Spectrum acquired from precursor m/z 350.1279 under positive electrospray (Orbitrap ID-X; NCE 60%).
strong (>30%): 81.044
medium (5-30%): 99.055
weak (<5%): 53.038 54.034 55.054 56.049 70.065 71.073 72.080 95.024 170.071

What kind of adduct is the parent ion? [M+H]+
Deduce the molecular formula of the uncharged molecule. C15H19N5O3S
Assigned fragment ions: 81.044 C4H5N2+; 54.034 C3H4N+
How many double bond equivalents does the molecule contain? 9
Does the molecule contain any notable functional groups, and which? alcohol, aniline nitrogen, nitrile, sulfonamide, benzene ring, pyrazole
2D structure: CC(C)(O)CNS(=O)(=O)c1ccc(C#N)cc1NCc1ccn[nH]1
